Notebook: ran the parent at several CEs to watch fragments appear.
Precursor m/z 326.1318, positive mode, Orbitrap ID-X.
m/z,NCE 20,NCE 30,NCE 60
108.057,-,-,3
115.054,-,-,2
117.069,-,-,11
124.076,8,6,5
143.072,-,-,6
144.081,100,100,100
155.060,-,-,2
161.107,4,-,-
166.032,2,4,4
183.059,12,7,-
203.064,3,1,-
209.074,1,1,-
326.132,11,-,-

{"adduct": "[M+H]+", "fragments": "183.059 C8H11N2OS+; 144.081 C10H10N+", "formula": "C18H19N3OS", "smiles": "COc1ccc(NC(=S)NCCc2c[nH]c3ccccc23)cc1"}
